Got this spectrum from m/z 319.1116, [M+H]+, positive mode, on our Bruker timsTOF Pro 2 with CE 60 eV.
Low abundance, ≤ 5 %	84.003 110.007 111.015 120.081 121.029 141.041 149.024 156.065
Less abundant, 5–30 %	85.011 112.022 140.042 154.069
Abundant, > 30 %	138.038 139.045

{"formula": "C16H18N2O3S", "smiles": "CC(C)c1nc(C(C)NC(=O)c2ccc(C(=O)O)cc2)cs1"}
